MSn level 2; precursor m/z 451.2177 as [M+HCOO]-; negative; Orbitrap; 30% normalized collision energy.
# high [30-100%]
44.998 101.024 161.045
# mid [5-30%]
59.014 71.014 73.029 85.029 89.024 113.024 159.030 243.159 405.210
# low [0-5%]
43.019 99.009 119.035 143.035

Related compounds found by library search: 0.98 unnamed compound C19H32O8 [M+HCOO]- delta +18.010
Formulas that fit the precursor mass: C12H31FN6O8 (+1.9 ppm), C19H34O9 (-1.9 ppm), C20H38O4S2 (-4.1 ppm), C11H26F4N10O2 (+4.6 ppm); 38 CHNOPSFCl formulas within 5 ppm
Assigned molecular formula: C19H34O9
What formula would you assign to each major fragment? 243.159 C13H23O4-, 161.045 C6H9O5-, 101.024 C4H5O3-, 71.014 C3H3O2-, 44.998 CHO2-
Functional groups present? alcohol; glycoside
Any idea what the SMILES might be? CC(O)C=CC1(O)C(C)C(O)C(OC2OC(CO)C(O)C(O)C2O)CC1(C)C
